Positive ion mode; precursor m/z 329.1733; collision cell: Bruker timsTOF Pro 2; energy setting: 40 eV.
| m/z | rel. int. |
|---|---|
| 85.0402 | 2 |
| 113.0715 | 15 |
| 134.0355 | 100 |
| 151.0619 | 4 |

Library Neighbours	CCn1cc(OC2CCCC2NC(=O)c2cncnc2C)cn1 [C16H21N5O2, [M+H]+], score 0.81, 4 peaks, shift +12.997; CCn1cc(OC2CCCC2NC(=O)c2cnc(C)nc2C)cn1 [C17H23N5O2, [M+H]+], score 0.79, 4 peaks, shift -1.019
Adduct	[M+H]+
Neutral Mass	328.1648
Formula	C16H20N6O2
Rdbe	10
Smiles	CCn1cc(OC2CCCC2NC(=O)c2cnn(C)c2C#N)cn1
